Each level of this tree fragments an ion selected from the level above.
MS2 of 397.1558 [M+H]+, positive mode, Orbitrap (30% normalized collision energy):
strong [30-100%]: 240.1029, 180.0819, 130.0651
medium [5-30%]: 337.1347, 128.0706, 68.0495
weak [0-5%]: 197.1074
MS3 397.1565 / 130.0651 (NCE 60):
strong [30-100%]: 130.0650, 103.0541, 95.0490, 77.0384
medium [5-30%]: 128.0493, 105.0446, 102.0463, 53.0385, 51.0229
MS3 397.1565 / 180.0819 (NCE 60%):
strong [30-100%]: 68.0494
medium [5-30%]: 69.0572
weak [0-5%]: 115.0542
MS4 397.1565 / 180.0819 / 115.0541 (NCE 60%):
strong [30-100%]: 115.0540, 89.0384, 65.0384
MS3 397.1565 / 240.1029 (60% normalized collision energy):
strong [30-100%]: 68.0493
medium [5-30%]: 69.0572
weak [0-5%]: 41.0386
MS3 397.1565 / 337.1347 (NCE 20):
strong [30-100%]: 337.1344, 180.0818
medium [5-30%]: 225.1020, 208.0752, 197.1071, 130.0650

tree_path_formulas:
C22H22FN2O4+, minus C13H14FNO4 gives C9H8N+
C22H22FN2O4+, minus C12H11NO3 gives C10H11FNO+, minus CH4FNO gives C9H7+
C22H22FN2O4+, minus C10H7NO gives C12H15FNO3+
C22H22FN2O4+, minus C2H4O2 gives C20H18FN2O2+
formula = C22H21FN2O4
smiles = COC(=O)C1CC(Oc2ccccc2F)CN1C(=O)Cc1c[nH]c2ccccc12
